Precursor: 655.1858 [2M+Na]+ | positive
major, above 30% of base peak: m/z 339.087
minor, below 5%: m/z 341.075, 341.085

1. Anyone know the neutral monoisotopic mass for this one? 316.0979
2. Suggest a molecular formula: C17H17ClN2O2
3. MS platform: Bruker timsTOF Pro 2
4. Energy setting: 40 eV
5. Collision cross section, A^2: 262.7
